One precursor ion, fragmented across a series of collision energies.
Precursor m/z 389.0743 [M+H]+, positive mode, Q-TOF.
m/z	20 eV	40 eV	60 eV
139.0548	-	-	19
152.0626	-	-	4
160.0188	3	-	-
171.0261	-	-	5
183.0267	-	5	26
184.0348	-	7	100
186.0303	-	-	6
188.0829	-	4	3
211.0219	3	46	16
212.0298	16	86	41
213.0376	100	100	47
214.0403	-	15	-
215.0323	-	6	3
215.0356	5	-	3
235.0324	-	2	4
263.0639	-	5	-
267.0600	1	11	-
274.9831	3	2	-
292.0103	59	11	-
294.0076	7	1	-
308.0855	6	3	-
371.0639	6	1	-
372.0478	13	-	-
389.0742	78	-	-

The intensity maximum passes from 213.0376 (C13H9OS+) at low energy to 184.0348 (C12H8S+) at high energy.
Write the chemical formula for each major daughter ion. 372.0478 C17H14N3O3S2+, 292.0103 C13H10NO3S2+, 213.0376 C13H9OS+, 211.0219 C13H7OS+, 184.0348 C12H8S+, 183.0267 C12H7S+
Predicted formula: C17H16N4O3S2
Tentative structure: Cn1ccc(NC(=O)c2ccccc2Sc2ccc(S(N)(=O)=O)cc2)n1
